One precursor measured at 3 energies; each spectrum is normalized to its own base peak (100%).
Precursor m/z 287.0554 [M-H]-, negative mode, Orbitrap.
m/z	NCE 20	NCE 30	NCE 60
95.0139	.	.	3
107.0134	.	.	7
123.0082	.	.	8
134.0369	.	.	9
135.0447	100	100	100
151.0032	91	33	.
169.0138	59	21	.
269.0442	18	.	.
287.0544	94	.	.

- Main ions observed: 269.0442 C15H9O5-, 151.0032 C7H3O4-, 135.0447 C8H7O2-
- MolecularFormula: C15H12O6
- Which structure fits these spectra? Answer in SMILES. O=C(C=Cc1ccc(O)c(O)c1)c1ccc(O)c(O)c1O
- Common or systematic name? Okanin
- Literature-reported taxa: Cacia confusa, Acacia confusa, Bidens pilosa, among others
